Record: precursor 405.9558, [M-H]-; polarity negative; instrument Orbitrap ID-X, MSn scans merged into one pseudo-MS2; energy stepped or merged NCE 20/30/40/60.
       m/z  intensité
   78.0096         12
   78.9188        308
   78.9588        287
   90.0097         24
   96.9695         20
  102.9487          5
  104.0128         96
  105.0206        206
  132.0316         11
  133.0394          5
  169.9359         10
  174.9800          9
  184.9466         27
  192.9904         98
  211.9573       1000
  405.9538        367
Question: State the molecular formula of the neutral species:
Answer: C10H11BrN5O6P
Question: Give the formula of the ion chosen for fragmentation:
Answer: C10H10BrN5O6P-
Question: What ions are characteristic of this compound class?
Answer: 96.9695 = dihydrogen phosphate, 78.9588 = metaphosphate, 78.9188 = bromide
Question: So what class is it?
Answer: Nucleosides, nucleotides, and analogues > Purine nucleotides > Cyclic purine nucleotides
Question: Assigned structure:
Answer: Nc1ncnc2c1nc(Br)n2C1OC2COP(=O)(O)OC2C1O
Question: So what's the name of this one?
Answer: 8-Br-cAMP
